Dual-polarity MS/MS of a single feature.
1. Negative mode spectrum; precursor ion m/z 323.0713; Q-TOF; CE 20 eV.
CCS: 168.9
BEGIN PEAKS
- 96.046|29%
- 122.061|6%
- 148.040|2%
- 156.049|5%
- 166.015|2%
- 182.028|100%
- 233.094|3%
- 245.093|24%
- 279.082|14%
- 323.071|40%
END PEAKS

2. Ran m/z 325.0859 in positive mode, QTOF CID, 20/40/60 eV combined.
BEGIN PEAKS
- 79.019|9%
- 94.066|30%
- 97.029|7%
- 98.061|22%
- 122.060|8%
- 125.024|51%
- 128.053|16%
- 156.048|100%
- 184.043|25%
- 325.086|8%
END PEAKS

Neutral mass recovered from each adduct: 324.0786 from 323.0713 as [M-H]-; 324.0786 from 325.0859 as [M+H]+.
Question: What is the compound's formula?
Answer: C14H16N2O5S
Question: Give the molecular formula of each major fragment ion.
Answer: from the [M+H]+ precursor, 184.043 C8H10NO2S+, 156.048 C7H10NOS+, 125.024 C6H5O3+, 98.061 C5H8NO+, 94.066 C6H8N+
Question: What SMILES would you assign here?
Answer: CC12CCC(=O)N1C(C(=O)NCc1ccc(C(=O)O)o1)CS2
